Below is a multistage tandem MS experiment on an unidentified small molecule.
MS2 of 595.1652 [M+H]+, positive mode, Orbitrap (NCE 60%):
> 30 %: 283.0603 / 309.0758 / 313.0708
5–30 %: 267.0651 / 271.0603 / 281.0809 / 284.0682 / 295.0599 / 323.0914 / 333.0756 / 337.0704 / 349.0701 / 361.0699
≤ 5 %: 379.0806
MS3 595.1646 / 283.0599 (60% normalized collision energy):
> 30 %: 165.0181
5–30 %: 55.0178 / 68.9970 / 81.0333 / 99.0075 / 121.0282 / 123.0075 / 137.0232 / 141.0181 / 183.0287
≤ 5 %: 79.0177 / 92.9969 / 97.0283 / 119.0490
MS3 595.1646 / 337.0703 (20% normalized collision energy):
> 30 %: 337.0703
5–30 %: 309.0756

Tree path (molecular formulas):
C27H31O15+, minus C11H20O10 gives C16H11O5+
C27H31O15+, minus C8H18O9 gives C19H13O6+
formula: C27H30O15
smiles: O=c1cc(-c2ccc(O)cc2)oc2cc(OC3OC(CO)C(O)C(O)C3O)c(C3OC(CO)C(O)C(O)C3O)c(O)c12
name: Saponarin
reported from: Plagiomnium cuspidatum, Hordeum vulgare and 2 more
